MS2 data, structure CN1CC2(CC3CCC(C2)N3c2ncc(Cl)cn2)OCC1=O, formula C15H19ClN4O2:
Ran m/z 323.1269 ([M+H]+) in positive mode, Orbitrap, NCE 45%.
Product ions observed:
|mass/charge|Relative|
|---|---|
|105.0697|100|
|126.0547|66|
|130.0165|60|
|192.0321|41|
|196.0633|41|
|234.0790|83|
|250.0737|43|
|323.1263|44|
